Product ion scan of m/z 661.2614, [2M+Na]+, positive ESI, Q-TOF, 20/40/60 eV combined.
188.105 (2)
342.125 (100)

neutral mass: 319.1354
formula: C16H21N3O2S
groups: urea; benzene ring; thiazole
name: 1-[1-(3-methylphenoxy)propan-2-yl]-3-[1-(1,3-thiazol-2-yl)ethyl]urea
smiles: Cc1cccc(OCC(C)NC(=O)NC(C)c2nccs2)c1
